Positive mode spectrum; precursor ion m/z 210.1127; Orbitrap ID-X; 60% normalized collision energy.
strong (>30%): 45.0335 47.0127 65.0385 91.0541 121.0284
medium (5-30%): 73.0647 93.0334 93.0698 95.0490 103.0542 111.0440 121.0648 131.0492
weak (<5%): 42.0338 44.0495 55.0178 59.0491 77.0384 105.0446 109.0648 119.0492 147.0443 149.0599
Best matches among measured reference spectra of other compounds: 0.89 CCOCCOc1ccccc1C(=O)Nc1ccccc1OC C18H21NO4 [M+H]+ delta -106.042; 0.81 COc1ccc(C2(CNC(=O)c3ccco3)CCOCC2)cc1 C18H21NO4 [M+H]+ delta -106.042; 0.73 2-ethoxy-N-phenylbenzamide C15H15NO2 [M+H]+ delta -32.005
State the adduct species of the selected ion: [M+H]+
Which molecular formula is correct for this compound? C11H15NO3
Annotate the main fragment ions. 131.0492 C9H7O+, 121.0284 C7H5O2+, 103.0542 C8H7+, 95.0490 C6H7O+, 93.0334 C6H5O+, 91.0541 C7H7+, 65.0385 C5H5+, 45.0335 C2H5O+
IHD? 5
Give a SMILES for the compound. CCOCCOc1ccccc1C(N)=O
Substance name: Etosalamide
